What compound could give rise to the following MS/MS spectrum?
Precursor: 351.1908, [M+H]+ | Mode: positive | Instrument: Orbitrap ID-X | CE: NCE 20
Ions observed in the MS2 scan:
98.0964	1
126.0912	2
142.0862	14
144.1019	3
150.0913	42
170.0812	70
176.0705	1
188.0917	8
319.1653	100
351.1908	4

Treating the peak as [M+H]+ leaves a neutral of 351.1908 - 1.0073 = 350.1835 Da.
Mass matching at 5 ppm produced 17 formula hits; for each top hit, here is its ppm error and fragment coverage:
C12H27N6O4P +1.1 ppm, 58%
C16H28F2N2O2S -1.2 ppm, 100%
C18H26N2O5 -1.9 ppm, 100%
C11H26N8O3S -3.8 ppm, 96%
Tied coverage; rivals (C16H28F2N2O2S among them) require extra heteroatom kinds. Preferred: C18H26N2O5, -1.9 ppm, RDBE 7.
Fragment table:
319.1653 C17H23N2O4+, loss of methanol (CH4O)
170.0812 C8H12NO3+, loss of C10H15NO2
150.0913 C9H12NO+, loss of C9H15NO4
144.1019 C7H14NO2+, loss of C11H13NO3
142.0862 C7H12NO2+, loss of C11H15NO3
Cleaved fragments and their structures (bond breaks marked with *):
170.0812 *C(=O)N1CCC(C)(C(=O)O)CC1
144.1019 *N1CCC(C)(C(=O)O)CC1
142.0862 *N1CCC(C)(C(=O)O)CC1
Formula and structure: C18H26N2O5; C(=O)(NCC(OC)c1cccc(OC)c1)N1CCC(C)(C(=O)O)CC1
